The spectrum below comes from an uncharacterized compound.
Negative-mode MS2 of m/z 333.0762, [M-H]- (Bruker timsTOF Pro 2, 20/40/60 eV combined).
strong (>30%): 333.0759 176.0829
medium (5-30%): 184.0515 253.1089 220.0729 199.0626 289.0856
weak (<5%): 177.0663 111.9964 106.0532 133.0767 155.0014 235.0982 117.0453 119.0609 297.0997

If [M-H]- is correct, the neutral compound is 333.0762 + 1.0073 = 334.0835 Da.
Elemental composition C15H15ClN4O3 (+0.6 ppm, RDBE 10), picked from 98 formulas within 10 ppm.
Breaking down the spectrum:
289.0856 C14H14ClN4O-, loss of carbon dioxide (CO2)
253.1089 C14H13N4O-, loss of CHClO2
220.0729 C10H10N3O3-, loss of C5H4ClN
199.0626 C10H7N4O-, loss of C5H7ClO2
184.0515 C10H6N3O-, loss of C5H8ClNO2
177.0663 C9H9N2O2-, loss of C6H5ClN2O
176.0829 C9H10N3O-, loss of C6H4ClNO2
Identified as O=C(O)c1cn[nH]c1C1CCCCN1C(=O)c1ccncc1Cl (molecular formula C15H15ClN4O3).
